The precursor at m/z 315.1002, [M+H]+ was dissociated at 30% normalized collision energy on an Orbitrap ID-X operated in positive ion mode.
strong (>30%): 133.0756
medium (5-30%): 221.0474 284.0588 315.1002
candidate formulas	C8H19ClN6O3S (+0.4 ppm), C16H15ClN4O (-1.6 ppm), C11H12F2N6O3 (-3.1 ppm), C17H10N6O (+4.2 ppm), C9H11F5N6O (+4.7 ppm); 32 CHNOPSFCl formulas within 5 ppm
formula	C16H15ClN4O
fragments	284.0588 C15H11ClN3O+; 221.0474 C11H10ClN2O+; 133.0756 C8H9N2+
neutral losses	CH5N (methylamine) to 284.0588
rdbe	11
groups	benzene ring, pyridine, aryl chloride
name	6-chloro-N-methyl-N-[1-(pyridin-2-yl)azetidin-3-yl]-1,3-benzoxazol-2-amine
smiles	CN(c1nc2ccc(Cl)cc2o1)C1CN(c2ccccn2)C1
